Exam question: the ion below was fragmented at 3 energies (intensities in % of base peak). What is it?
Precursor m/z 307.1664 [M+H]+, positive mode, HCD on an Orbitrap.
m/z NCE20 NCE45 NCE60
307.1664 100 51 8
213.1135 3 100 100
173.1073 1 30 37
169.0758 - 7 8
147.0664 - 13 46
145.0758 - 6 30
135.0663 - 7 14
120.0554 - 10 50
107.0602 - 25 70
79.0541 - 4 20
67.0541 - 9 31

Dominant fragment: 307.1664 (C17H19N6+) at low energy, 213.1135 (C12H13N4+) at high energy.
{"formula": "C17H18N6", "smiles": "c1ccc(N2CC3CCN(c4ccc5nccn5n4)C3C2)nc1"}
